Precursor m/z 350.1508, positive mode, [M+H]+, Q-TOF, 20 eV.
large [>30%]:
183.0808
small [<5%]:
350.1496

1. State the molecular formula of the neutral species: C20H19N3O3
2. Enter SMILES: Cc1n[nH]c(=O)c(C(=O)NCc2cccc(Oc3ccccc3)c2)c1C
